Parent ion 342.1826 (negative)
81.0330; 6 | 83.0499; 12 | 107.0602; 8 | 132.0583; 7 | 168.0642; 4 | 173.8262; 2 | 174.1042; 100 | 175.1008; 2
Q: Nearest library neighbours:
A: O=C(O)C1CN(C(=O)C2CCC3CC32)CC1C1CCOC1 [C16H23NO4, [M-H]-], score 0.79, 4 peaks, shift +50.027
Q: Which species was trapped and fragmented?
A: [M-H]-
Q: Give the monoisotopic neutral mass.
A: 343.1896
Q: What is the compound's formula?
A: C19H25N3O3
Q: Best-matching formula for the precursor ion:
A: C19H24N3O3-
Q: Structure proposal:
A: O=C(O)C1CN(c2cc(C3CC3)nc(C3CC3)n2)CC1C1CCOC1
Q: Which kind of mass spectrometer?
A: Bruker timsTOF Pro 2
Q: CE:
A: 60 eV
Q: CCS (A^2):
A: 221.7
